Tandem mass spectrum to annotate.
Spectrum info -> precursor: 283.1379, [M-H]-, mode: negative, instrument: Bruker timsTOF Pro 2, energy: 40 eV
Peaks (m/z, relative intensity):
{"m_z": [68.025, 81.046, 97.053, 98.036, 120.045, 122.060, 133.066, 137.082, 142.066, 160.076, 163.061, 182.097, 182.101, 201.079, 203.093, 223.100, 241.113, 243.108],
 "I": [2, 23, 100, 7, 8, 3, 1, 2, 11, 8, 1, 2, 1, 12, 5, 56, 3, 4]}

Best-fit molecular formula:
C13H18F2N4O
Putative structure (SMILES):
O=C(NCc1nncn1C1CC1)C1CCCC(F)(F)C1
